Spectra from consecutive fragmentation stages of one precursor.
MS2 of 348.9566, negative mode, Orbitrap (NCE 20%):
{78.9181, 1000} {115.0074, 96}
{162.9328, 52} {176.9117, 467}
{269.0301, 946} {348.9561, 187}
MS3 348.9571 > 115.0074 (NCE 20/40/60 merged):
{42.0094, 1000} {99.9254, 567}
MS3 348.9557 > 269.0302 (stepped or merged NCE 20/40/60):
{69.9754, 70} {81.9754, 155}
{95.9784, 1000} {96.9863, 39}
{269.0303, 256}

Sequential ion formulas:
C10H8BrF2N4OS- -(BrH)-> C10H7F2N4OS-
1. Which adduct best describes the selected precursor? [M-H]-
2. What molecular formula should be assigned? C10H9BrF2N4OS
3. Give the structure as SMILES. Cc1cc(C(F)F)nn1CC(=O)Nc1ncc(Br)s1
